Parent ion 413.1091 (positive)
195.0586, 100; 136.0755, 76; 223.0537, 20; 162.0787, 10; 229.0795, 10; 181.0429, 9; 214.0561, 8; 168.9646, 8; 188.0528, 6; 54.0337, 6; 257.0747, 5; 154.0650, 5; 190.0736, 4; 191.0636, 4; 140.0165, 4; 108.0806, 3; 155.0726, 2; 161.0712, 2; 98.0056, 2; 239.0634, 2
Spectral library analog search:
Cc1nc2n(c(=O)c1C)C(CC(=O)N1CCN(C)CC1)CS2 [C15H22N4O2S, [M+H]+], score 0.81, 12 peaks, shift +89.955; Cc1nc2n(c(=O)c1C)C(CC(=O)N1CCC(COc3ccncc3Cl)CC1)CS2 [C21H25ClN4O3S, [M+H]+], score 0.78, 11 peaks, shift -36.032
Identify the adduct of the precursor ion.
[M+H]+
Neutral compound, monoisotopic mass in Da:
412.1028
Possible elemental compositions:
C17H24ClF2O5P (+0.1 ppm), C16H26Cl2F4OS (+0.2 ppm), C9H20ClF3N8O3S (-0.4 ppm), C20H20N4O2S2 (-2.3 ppm); 117 CHNOPSFCl formulas within 5 ppm
Formula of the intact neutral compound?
C20H20N4O2S2
What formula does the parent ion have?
C20H21N4O2S2+
Any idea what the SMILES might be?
Cc1nc(-c2ccccc2NC(=O)CC2CSc3nc(C)c(C)c(=O)n32)cs1
Which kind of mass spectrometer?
Orbitrap ID-X
Which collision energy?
NCE 60
